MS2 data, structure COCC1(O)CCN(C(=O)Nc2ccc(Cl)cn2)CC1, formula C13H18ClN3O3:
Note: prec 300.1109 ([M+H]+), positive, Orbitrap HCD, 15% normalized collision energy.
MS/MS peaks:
300.1107 100 (C13H19ClN3O3+)
282.1001 8 (C13H17ClN3O2+)
155.0005 18 (C6H4ClN2O+)
146.1174 49 (C7H16NO2+)
128.1068 22 (C7H14NO+)
96.0806 16 (C6H10N+)
